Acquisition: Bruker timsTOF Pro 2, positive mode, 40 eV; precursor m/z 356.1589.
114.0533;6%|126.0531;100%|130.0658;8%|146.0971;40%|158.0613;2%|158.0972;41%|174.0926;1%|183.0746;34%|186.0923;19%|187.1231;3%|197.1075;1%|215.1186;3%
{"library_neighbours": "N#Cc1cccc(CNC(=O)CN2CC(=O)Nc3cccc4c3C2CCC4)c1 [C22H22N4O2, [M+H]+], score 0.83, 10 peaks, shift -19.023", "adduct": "[M+H]+", "formula": "C17H20F3N3O2", "smiles": "CN(CC(F)(F)F)C(=O)CN1CC(=O)Nc2cccc3c2C1CCC3"}
